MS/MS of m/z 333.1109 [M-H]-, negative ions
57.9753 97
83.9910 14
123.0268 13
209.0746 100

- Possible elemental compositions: C17H22N2OS2 (+2.5 ppm), C22H16F2O (+3.8 ppm), C12H14F4N6O (+5.0 ppm); 40 CHNOPSFCl formulas within 5 ppm
- Write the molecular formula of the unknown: C17H22N2OS2
- SMILES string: C1(=O)C(CSCc2ccccc2)NC(=S)N1C1CCCCC1
- MS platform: Orbitrap ID-X, MSn scans merged into one pseudo-MS2
- CE: merged NCE 20/30/40/60
